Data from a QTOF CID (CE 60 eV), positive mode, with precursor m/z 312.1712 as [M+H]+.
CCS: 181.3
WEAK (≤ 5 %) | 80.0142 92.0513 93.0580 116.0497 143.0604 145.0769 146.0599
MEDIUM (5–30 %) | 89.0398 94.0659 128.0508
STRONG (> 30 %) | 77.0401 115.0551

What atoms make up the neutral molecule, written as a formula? C18H21N3O2. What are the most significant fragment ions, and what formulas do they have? 145.0769 C9H9N2+, 143.0604 C9H7N2+, 94.0659 C6H8N+, 80.0142 C4H2NO+, 77.0401 C6H5+. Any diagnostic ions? 77.0401 = phenyl. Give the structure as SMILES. CC1(C)C(NC(=O)c2ccc(=O)n(-c3ccccc3)n2)C1(C)C.
